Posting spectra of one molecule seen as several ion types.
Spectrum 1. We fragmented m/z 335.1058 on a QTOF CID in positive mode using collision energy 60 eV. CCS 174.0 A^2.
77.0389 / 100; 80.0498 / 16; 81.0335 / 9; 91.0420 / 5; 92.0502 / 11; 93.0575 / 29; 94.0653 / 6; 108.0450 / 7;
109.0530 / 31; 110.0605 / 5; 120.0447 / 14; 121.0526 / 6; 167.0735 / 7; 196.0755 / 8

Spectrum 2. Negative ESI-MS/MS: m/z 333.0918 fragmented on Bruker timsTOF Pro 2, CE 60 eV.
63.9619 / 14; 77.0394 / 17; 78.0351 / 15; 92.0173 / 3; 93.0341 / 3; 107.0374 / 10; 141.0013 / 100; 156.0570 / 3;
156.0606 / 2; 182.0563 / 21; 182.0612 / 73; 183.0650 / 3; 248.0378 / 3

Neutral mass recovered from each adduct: 334.0985 from 335.1058 as [M+H]+; 334.0991 from 333.0918 as [M-H]-.
1. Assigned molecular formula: C16H18N2O4S
2. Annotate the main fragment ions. from the [M+H]+ precursor, 120.0447 C7H6NO+, 109.0530 C6H7NO+, 93.0575 C6H7N+, 80.0498 C5H6N+, 77.0389 C6H5+
3. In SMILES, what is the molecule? CCNC(=O)COc1cccc(NS(=O)(=O)c2ccccc2)c1
